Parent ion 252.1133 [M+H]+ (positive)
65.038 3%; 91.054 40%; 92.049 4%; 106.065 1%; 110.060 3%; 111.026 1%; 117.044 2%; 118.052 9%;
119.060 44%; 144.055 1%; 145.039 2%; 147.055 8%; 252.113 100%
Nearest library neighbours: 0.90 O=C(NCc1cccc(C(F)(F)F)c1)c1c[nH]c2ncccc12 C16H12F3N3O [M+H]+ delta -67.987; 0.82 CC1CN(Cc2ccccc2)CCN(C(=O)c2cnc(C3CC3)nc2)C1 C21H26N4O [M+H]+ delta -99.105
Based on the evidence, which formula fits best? C15H13N3O
Formula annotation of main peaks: 147.055 C8H7N2O+; 119.060 C7H7N2+; 118.052 C7H6N2+; 91.054 C7H7+
Key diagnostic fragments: 91.054 = benzyl/tropylium
What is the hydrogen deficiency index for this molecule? 11
Structural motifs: amide; benzene ring; pyridine
Give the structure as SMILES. O=C(NCc1ccccc1)c1c[nH]c2ncccc12
Which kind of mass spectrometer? Orbitrap ID-X
CE: NCE 15/20/45/60 merged
